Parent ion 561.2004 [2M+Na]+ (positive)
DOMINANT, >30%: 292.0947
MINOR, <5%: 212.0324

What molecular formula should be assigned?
C16H15NO3
Formula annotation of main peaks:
292.0947 C16H15NNaO3+
Rings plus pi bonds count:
10
Structure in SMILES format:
O=C(OC1(C2CC2)CC1)c1coc(-c2ccccc2)n1
MS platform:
Bruker timsTOF Pro 2
Which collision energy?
20 eV
Collision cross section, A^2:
235.5
